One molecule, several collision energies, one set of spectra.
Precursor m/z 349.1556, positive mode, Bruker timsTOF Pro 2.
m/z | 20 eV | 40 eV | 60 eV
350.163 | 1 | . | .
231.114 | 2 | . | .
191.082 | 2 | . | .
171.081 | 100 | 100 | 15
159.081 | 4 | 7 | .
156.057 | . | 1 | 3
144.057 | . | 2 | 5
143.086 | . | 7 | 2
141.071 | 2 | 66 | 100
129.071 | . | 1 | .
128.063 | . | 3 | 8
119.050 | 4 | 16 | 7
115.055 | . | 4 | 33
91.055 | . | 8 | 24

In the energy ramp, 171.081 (C12H11O+) starts as the base peak and 141.071 (C11H9+) ends as it.
Ion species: [M+H]+. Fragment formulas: 171.081 C12H11O+, 141.071 C11H9+, 119.050 C8H7O+, 115.055 C9H7+, 91.055 C7H7+. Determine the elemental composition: C21H20N2O3. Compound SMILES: COc1ccc2ccccc2c1CNC(=O)NC1COc2ccccc21.
